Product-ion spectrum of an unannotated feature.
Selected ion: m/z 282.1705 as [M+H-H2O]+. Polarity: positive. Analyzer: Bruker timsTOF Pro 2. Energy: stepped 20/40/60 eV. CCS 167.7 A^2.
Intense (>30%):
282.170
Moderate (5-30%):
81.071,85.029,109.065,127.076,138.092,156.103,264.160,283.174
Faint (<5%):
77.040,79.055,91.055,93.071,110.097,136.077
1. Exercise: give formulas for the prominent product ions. 156.103 C8H14NO2+, 138.092 C8H12NO+, 127.076 C7H11O2+
2. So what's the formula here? C15H25NO5
3. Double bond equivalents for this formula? 4
4. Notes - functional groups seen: carboxylic acid, amide, methoxy, pyrrolidine
5. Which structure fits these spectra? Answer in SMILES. COCC1(C(=O)O)CCN(C(=O)CCC2CCC(C)O2)C1
